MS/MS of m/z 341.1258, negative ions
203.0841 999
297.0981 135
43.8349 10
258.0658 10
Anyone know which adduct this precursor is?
[M-H]-
What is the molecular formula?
C17H18N4O4
Name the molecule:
2-[5-cyano-3-(2-hydroxyethyl)-2,6-dioxo-1,2,3,6-tetrahydropyrimidin-1-yl]-N-(2-ethylphenyl)acetamide
Identify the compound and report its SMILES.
C(C(=O)Nc1ccccc1CC)n1c(=O)c(C#N)cn(CCO)c1=O
Instrument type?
Bruker timsTOF Pro 2
Which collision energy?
40 eV
CCS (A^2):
184.4
